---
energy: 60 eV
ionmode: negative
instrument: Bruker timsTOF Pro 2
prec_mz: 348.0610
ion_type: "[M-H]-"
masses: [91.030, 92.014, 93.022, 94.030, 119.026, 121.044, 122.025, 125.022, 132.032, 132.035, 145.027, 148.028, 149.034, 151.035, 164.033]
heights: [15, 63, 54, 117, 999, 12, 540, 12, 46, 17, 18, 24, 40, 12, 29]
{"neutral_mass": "349.0674", "precursor_ion": "C16H9F3N3O3-", "fragments": "122.025 C6H4NO2-, 119.026 C6H3N2O-, 94.030 C5H4NO-, 93.022 C5H3NO-, 92.014 C5H2NO-", "formula": "C16H10F3N3O3", "rdbe": "12", "groups": "amide; benzene ring; pyridine; trifluoromethyl", "name": "2-oxo-N-{3-[4-(trifluoromethyl)phenyl]-1,2-oxazol-5-yl}-1,2-dihydropyridine-4-carboxamide", "smiles": "c1cc(-c2cc(NC(=O)c3cc[nH]c(=O)c3)on2)ccc1C(F)(F)F"}
